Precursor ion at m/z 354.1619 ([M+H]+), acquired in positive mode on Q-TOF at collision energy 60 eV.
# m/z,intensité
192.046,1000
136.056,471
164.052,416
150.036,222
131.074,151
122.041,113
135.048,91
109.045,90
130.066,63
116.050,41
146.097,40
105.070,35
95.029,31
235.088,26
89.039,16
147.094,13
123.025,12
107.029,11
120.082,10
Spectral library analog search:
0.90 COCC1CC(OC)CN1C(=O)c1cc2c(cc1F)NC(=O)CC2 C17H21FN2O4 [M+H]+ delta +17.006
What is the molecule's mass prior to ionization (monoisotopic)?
353.1540
From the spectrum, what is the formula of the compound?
C20H20FN3O2
Fragment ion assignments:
192.046 C10H7FNO2+; 164.052 C9H7FNO+; 150.036 C8H5FNO+; 136.056 C8H7FN+; 122.041 C7H5FN+
SMILES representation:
CN1CCN(C(=O)c2cc3c(cc2F)NC(=O)CC3)Cc2ccccc21
